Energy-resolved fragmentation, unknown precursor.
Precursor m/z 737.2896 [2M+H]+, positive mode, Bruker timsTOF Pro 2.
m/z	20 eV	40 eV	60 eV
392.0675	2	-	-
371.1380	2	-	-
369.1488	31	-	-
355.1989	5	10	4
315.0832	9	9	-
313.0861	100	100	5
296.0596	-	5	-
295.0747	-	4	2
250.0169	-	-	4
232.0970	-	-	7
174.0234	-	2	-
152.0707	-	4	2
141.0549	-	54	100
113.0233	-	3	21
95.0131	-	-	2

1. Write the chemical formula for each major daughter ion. 141.0549 C7H9O3+, 113.0233 C5H5O3+
2. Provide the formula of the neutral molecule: C17H24N2O5S
3. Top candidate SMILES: CCOC(=O)C1(C(=O)Nc2cccc(S(=O)(=O)NC(C)(C)C)c2)CC1
